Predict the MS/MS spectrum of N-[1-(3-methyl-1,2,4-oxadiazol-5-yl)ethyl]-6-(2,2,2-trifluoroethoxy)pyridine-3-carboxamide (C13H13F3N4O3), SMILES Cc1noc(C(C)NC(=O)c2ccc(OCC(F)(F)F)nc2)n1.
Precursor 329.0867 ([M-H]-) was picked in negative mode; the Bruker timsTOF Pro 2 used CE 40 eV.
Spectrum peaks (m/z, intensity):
147.0201 100 C7H3N2O2-
176.0334 61 C7H5F3NO-
161.0349 29 C8H5N2O2-
111.0208 28
99.0059 22 C2H2F3O-
162.0435 14 C8H6N2O2-
76.0208 12
219.0416 8
